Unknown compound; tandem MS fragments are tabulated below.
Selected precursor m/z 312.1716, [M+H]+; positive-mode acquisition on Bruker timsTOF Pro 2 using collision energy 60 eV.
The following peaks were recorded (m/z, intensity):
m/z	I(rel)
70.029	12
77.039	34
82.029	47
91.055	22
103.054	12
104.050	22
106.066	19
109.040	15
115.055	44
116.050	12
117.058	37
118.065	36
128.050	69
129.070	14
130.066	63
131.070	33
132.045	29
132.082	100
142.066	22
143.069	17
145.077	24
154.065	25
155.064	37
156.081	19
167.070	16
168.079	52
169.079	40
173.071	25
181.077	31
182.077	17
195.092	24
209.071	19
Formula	C18H21N3O2
Smiles	CCCC1CCc2ccccc2N1C(=O)c1cc(OC)ncn1
